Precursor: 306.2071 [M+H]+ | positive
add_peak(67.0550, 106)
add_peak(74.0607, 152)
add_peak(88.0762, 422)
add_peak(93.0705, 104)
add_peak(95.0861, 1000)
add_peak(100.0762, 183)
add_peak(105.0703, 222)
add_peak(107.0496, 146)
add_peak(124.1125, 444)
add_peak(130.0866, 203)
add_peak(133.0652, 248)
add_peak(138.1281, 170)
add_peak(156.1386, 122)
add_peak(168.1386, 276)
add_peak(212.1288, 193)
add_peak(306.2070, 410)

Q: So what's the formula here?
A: C18H27NO3
Q: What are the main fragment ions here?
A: 124.1125 C8H14N+, 95.0861 C7H11+, 88.0762 C4H10NO+
Q: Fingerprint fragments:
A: 100.0762 = methylene-morpholinium
Q: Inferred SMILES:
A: OC(COc1ccccc1)CN1CCOC2(CCCCC2)C1
Q: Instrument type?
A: Bruker timsTOF Pro 2
Q: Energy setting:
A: 40 eV
Q: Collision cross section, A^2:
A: 174.1
